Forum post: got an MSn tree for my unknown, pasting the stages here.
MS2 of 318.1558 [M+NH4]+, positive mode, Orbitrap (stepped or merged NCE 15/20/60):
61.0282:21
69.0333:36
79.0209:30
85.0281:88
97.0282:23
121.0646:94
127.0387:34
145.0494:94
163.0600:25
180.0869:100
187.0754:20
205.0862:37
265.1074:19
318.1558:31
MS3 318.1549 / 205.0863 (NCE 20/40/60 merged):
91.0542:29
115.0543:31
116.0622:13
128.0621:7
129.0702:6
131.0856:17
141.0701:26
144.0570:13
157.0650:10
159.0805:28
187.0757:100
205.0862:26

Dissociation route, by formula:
C14H24NO7+, minus C2H11NO4 gives C12H13O3+
FORMULA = C14H20O7
CLASS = Carbohydrates and carbohydrate conjugates
SMILES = OCCc1ccc(OC2OC(CO)C(O)C(O)C2O)cc1
NAME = Icariside D2
REPORTED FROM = Rhodiola crenulata
